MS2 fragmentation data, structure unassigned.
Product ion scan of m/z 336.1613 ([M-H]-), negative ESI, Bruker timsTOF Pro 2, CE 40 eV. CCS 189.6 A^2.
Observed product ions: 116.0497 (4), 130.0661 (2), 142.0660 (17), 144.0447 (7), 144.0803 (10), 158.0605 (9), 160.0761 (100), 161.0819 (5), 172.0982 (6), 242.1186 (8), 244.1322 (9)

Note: [M-H]- assumed; M = 336.1613 + 1.0073 = 337.1686 Da.
Elemental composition C18H24FNO4 (-1.1 ppm, RDBE 7), picked from 36 formulas within 10 ppm.
Observed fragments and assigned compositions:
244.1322 C15H18NO2-, loss of C3H5FO2
242.1186 C15H16NO2-, loss of C3H7FO2
172.0982 C8H14NO3-, loss of C10H9FO
160.0761 C10H10NO-, loss of C8H13FO3
158.0605 C10H8NO-, loss of C8H15FO3
144.0803 C10H10N-, loss of C8H13FO4
144.0447 C9H6NO-, loss of C9H17FO3
Cleaved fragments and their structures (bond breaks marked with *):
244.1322 *c1ccccc1CC(C)C(=O)N(*)CC1CCCO1
242.1186 *c1ccccc1CC(C)C(=O)N(*)CC1CCCO1
172.0982 *N(CCC(=O)O)CC1CCCO1
All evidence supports C18H24FNO4 with the connectivity CC(Cc1ccccc1F)C(=O)N(CCC(=O)O)CC1CCCO1.
